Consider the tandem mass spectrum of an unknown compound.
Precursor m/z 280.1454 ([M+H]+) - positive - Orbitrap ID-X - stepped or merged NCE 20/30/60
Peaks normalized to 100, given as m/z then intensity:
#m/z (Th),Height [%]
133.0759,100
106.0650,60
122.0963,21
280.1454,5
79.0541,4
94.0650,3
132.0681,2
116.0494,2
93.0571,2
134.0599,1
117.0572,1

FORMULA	C17H17N3O
SMILES	CCc1ccc(NC(=O)Nc2c[nH]c3ccccc23)cc1
